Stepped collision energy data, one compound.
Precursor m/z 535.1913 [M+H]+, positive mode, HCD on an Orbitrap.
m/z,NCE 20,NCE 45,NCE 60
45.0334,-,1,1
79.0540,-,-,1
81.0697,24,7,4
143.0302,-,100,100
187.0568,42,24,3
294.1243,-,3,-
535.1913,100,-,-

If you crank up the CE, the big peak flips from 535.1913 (C27H25F2N6O4+) to 143.0302 (C7H5F2O+).
- Candidate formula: C27H24F2N6O4
- What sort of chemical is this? Organoheterocyclic compounds > Benzopyrazoles > Indazoles
- Annotated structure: COc1cnccc1Nc1nc(-c2nn(Cc3c(F)cc(OCCO)cc3F)c3ccccc23)ncc1OC
